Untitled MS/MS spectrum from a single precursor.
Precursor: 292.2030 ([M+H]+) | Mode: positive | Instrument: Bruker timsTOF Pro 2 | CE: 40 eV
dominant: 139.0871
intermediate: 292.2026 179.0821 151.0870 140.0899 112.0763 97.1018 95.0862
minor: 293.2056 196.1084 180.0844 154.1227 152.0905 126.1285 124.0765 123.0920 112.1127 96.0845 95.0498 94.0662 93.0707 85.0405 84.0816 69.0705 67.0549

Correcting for [M+H]+, the parent compound comes out at 292.2030 - 1.0073 = 291.1957 Da.
Candidates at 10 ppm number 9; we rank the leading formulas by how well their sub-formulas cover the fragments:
C16H25N3O2 +3.6 ppm, 94%
C9H22FN9O +8.9 ppm, 82%
C9H25N9S +1.2 ppm, 68%
C11H23F2N7 -8.8 ppm, 61%
C11H26ClN7 +6.5 ppm, 35%
Selected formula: C16H25N3O2 (error +3.6 ppm, RDBE 6).
Breaking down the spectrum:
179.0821 C9H11N2O2+, loss of C7H15N
151.0870 C8H11N2O+, loss of C8H15NO
139.0871 C7H11N2O+, loss of C9H15NO
112.0763 C6H10NO+, loss of C10H16N2O
95.0862 C7H11+, loss of C9H15N3O2
Pretty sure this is CC1CCC(NC(=O)Cn2cnc(C(C)C)cc2=O)CC1 - formula checks out as C16H25N3O2.
